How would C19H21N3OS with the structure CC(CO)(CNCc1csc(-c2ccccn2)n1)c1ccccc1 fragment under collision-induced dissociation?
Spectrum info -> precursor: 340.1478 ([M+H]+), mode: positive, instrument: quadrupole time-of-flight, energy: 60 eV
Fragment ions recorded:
70.9957 37
78.0344 11 C5H4N+
91.0546 33 C7H7+
105.0455 100
128.0628 2 C10H8+
131.0612 8
163.0335 2 C8H7N2S+
175.0335 79 C9H7N2S+
Ion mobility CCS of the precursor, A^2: 179.6
